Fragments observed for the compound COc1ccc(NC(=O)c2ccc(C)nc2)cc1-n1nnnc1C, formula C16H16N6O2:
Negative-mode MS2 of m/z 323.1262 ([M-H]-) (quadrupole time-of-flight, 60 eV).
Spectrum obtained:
mz,intensity,formula
91.030,75,C5H3N2-
92.049,43,C6H6N-
105.033,43,C7H5O-
105.045,108,C6H5N2-
117.033,104,
117.046,38,C7H5N2-
119.025,694,C6H3N2O-
129.045,31,
132.057,32,
133.040,325,C7H5N2O-
144.057,54,C8H6N3-
145.028,231,
147.020,81,
159.043,37,
160.052,999,C8H6N3O-
172.052,698,C9H6N3O-
173.029,753,
237.078,43,
265.074,33,
CCS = 193.3
